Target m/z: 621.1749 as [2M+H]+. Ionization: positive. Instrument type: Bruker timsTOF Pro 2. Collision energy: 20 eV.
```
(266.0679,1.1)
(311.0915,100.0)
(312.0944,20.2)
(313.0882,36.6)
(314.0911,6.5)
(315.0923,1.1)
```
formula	C13H15ClN4O3
